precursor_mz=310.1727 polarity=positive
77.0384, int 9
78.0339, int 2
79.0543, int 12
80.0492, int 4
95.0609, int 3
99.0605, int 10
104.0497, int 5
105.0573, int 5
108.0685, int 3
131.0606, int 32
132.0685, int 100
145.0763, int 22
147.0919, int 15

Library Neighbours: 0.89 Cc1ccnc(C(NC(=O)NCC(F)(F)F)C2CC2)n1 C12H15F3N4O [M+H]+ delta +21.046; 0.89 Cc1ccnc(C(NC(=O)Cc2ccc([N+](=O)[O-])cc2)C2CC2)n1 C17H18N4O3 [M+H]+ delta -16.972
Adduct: [M+H]+
Formula: C16H21F2N3O
Groups: amide; pyrimidine
Smiles: Cc1ccnc(C(NC(=O)C2CCC(F)(F)CC2)C2CC2)n1
Instrument: Bruker timsTOF Pro 2
Collision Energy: 60 eV
Ccs: 174.5
